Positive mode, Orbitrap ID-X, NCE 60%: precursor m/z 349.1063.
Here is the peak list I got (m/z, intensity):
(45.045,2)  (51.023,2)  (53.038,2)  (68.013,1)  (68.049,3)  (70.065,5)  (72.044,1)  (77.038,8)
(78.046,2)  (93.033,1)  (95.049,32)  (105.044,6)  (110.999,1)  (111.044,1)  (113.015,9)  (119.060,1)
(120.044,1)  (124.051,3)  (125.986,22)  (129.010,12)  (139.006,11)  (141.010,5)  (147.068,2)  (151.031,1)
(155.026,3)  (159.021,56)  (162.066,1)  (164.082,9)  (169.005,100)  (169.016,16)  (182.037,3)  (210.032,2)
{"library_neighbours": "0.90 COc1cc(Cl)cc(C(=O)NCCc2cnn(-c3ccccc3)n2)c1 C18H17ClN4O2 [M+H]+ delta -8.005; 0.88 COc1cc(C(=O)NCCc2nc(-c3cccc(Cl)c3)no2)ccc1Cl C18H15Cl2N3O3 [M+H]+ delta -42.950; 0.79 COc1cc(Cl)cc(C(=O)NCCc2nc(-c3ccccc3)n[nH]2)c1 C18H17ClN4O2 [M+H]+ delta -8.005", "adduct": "[M+H]+", "neutral_mass": "348.0989", "formula": "C16H17ClN4O3", "fragments": "169.005 C8H6ClO2+, 129.010 C6H6ClO+, 113.015 C6H6Cl+", "rdbe": "10", "groups": "amide, methoxy, benzene ring, pyrrolidine, pyrimidine, aryl chloride", "smiles": "c1(N2CCC(NC(=O)c3ccc(Cl)c(OC)c3)C2)cc(=O)[nH]cn1"}
